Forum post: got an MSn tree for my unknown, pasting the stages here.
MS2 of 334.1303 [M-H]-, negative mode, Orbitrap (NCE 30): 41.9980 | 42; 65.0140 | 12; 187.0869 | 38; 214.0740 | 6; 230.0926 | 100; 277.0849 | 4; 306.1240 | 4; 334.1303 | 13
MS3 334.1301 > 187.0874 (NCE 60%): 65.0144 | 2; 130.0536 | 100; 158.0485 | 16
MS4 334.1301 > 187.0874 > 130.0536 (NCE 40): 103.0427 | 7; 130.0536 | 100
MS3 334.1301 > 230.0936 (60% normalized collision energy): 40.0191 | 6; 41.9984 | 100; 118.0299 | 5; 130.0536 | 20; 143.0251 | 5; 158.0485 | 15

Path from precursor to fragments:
C18H16N5O2- -(C7H5N3O)-> C11H11N2O- -(C3H5O)-> C8H6N2-
C18H16N5O2- -(C6H4N2)-> C12H12N3O2-
FORMULA: C18H17N5O2
SMILES: CCOc1cccc(-c2cc(C(=O)NN=Cc3cccnc3)[nH]n2)c1
